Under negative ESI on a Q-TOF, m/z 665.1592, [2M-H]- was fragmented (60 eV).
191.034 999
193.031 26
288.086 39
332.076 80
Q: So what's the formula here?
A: C17H16FNO3S
Q: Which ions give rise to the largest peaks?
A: 332.076 C17H15FNO3S-, 191.034 C11H8FS-
Q: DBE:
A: 10
Q: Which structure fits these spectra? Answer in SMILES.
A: Cc1cc(C(=O)N2CCC(C(=O)O)C2)sc1-c1ccc(F)cc1
